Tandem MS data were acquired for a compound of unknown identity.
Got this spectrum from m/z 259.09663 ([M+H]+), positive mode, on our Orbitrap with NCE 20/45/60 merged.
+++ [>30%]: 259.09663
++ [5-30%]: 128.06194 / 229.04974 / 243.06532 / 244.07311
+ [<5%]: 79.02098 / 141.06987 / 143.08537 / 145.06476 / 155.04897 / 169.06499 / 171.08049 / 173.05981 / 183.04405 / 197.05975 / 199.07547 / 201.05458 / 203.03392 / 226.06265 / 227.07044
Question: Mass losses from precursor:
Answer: CH3 (a methyl radical) to 244.07311
Question: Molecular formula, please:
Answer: C15H14O4
Question: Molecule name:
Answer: Luvangetin
Question: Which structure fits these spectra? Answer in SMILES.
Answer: C1=Cc2cc3ccc(=O)oc3c(OC)c2OC1(C)C
